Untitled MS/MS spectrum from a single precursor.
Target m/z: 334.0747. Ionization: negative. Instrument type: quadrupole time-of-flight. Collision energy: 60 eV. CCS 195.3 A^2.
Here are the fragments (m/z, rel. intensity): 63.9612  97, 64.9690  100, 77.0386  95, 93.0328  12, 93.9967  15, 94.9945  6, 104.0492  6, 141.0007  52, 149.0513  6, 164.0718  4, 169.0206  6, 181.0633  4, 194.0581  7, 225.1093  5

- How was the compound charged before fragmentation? [M-H]-
- Elemental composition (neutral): C16H17NO5S
- Please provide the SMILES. O=S(=O)(c1cccc(C(=O)O)c1)N(C)Cc1ccccc1OC
